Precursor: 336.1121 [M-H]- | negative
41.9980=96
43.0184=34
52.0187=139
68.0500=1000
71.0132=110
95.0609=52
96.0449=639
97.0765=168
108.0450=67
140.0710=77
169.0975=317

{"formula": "C16H20ClN3O3", "fragments": "169.0975 C8H13N2O2-, 96.0449 C5H6NO-, 68.0500 C4H6N-", "groups": "lactam; urea; benzene ring; piperidine; aryl chloride", "smiles": "CC1OC2(CCN(C(=O)NCc3ccccc3Cl)CC2)NC1=O", "name": "N-[(2-chlorophenyl)methyl]-2-methyl-3-oxo-1-oxa-4,8-diazaspiro[4.5]decane-8-carboxamide", "instrument": "Orbitrap ID-X", "collision_energy": "60% (normalized)"}
